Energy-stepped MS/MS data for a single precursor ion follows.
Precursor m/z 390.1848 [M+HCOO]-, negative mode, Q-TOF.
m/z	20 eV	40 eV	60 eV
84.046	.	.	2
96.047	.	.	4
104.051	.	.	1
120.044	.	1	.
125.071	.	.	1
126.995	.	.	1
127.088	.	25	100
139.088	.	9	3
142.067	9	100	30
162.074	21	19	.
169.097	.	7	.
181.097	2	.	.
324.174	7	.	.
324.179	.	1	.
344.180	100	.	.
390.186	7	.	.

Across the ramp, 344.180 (C16H24F2N3O3-) is the base peak at the low end and 127.088 (C6H11N2O-) at the high end.
Question: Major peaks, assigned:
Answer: 344.180 C16H24F2N3O3-; 162.074 C7H10F2NO-; 142.067 C7H9FNO-; 127.088 C6H11N2O-
Question: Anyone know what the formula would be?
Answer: C16H25F2N3O3
Question: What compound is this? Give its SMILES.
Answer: CC(=O)N1CCN(C(=O)CCNC(=O)C2CCC(F)(F)CC2)CC1
